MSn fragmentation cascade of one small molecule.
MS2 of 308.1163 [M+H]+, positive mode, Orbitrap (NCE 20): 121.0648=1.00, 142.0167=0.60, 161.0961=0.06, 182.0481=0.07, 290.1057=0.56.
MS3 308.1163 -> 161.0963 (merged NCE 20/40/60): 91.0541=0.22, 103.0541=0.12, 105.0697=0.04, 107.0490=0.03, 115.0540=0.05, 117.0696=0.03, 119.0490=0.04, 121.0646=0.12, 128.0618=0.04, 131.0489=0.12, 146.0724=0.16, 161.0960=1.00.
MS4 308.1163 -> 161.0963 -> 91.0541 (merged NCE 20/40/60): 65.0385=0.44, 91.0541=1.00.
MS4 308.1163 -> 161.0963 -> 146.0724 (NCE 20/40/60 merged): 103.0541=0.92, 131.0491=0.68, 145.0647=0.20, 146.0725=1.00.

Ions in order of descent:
C15H19ClN3O2+ -(C4H6ClN3O)-> C11H13O+ -(C4H6O)-> C7H7+
C15H19ClN3O2+ -(C4H6ClN3O)-> C11H13O+ -(CH3)-> C10H10O+
formula	C15H18ClN3O2
name	1-[(5-Chloropyrimidin-2-yl)amino]-3-(4-methoxyphenyl)-2-methylpropan-2-ol
smiles	COc1ccc(CC(C)(O)CNc2ncc(Cl)cn2)cc1
